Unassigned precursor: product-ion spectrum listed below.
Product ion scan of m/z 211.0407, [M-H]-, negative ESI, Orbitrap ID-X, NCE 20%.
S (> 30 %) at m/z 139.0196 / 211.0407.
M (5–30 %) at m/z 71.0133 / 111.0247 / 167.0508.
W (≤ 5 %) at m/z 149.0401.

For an [M-H]- ion, the uncharged species has mass 211.0407 + 1.0073 = 212.0480 Da.
The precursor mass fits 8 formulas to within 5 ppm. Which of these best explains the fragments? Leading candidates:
C6H14ClN2O2P -0.8 ppm, 92%
C5H10ClFN4O2 +1.6 ppm, 90%
C10H9FO4 -2.4 ppm, 100%
The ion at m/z 149.0401 discriminates the candidates: C10H9FO4 gives C9H6FO-, while C6H14ClN2O2P offers no subformula.
The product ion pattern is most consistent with C10H9FO4 (mass error -2.4 ppm, RDBE 6).
Peak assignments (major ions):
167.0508 C9H8FO2-, loss of carbon dioxide (CO2)
139.0196 C7H4FO2-, loss of C3H4O2
111.0247 C6H4FO-, loss of C4H4O3
71.0133 C3H3O2-, loss of C7H5FO2
Possible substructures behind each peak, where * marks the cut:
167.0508 *C1CC(O)c2cc(F)ccc2O1
139.0196 *Oc1ccc(F)cc1C(*)O
111.0247 *Oc1ccc(F)cc1*
71.0133 *CC(*)C(=O)O
So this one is 6-Fluoro-4-hydroxy-3,4-dihydro-2H-1-benzopyran-2-carboxylic acid, C10H9FO4, with SMILES O=C(O)C1CC(O)c2cc(F)ccc2O1.
